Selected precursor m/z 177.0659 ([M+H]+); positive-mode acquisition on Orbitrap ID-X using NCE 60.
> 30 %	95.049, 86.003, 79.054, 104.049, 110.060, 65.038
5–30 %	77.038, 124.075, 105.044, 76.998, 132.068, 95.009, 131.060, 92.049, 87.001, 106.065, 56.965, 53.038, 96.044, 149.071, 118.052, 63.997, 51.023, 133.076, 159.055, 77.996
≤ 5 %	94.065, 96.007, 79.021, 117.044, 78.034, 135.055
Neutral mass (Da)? 176.0586
Assign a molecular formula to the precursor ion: C9H9N2O2+
Which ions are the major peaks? 149.071 C8H9N2O+; 133.076 C8H9N2+; 132.068 C8H8N2+; 131.060 C8H7N2+; 118.052 C7H6N2+
Which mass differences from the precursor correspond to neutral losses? CO (carbon monoxide) to 149.071; CO2 (carbon dioxide) to 133.076; CH2O2 (formic acid (or H2O + CO)) to 131.060
So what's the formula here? C9H8N2O2
Rings/DBs: 7
Assigned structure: Cc1ccn2ncc(C(=O)O)c2c1
